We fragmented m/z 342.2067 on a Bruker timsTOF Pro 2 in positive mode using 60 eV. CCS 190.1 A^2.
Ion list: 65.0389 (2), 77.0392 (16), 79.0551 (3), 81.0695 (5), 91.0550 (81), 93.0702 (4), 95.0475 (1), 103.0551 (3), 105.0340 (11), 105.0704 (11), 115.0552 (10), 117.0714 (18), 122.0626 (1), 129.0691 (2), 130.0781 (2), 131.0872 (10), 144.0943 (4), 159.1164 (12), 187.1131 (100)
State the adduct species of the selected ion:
[M+H-NH3]+
MolecularFormula:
C21H30N2O3
Best-matching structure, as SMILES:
NC(=O)CC(NC(=O)c1ccc(C2CCCCC2)cc1)C1CCOCC1
